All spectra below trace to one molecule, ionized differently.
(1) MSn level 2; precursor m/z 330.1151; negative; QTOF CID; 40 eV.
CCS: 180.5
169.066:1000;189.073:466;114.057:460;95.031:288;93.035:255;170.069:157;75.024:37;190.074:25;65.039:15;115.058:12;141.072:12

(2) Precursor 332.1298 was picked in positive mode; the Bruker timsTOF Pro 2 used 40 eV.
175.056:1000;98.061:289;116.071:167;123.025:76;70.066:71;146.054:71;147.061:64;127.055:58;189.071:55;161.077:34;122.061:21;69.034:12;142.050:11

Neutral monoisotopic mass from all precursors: 331.1224 from 330.1151 as [M-H]-; 331.1225 from 332.1298 as [M+H]+.
Q: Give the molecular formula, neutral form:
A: C18H18FNO4
Q: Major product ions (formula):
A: from the [M+H]+ precursor, 175.056 C11H8FO+, 146.054 C10H7F+, 116.071 C5H10NO2+, 98.061 C5H8NO+, 70.066 C4H8N+
Q: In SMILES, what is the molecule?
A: O=C(O)C1CCN(C(=O)CCc2ccc(-c3ccccc3F)o2)C1
